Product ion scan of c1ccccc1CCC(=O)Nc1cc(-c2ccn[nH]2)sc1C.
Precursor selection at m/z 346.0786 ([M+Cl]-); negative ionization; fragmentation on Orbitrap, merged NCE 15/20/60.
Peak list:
310.1005:100; 178.0429:72; 98.0062:6
